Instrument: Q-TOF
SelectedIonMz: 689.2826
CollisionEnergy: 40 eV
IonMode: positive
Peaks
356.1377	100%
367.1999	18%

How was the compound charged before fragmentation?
[2M+Na]+
Provide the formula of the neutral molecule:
C20H19N3O2
What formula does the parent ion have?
C40H38N6NaO4+
